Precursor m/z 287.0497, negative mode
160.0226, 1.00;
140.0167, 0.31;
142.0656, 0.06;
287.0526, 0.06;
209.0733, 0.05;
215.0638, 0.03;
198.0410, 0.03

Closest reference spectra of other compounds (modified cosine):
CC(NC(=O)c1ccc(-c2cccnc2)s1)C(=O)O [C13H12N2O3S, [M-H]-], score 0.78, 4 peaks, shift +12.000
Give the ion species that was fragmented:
[M-H]-
Deduce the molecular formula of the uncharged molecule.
C14H12N2O3S
Major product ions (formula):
160.0226 C9H6NS-
Putative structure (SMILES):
O=C(NC1(C(=O)O)CC1)c1csc(-c2ccccc2)n1
Instrument:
Bruker timsTOF Pro 2
CE:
40 eV
Collision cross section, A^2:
233.9
